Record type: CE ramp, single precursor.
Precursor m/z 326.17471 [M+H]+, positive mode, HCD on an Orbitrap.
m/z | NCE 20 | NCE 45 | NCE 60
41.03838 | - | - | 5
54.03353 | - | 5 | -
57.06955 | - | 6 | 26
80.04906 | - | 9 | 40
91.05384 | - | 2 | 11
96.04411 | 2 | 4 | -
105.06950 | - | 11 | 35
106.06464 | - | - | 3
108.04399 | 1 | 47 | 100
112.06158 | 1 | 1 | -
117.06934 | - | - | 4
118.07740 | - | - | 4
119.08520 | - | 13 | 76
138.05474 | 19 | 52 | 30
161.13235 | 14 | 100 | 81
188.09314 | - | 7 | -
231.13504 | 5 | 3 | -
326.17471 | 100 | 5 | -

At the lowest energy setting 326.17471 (C20H24NO3+) is the base peak; at the highest, 108.04399 (C6H6NO+) is.
{"fragments": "161.13235 C12H17+; 138.05474 C7H8NO2+; 119.08520 C9H11+; 108.04399 C6H6NO+; 105.06950 C8H9+; 91.05384 C7H7+; 80.04906 C5H6N+; 57.06955 C4H9+", "formula": "C20H23NO3", "smiles": "CC(C)Cc1ccc(C(C)C(=O)Nc2ccc3c(c2)OCO3)cc1"}
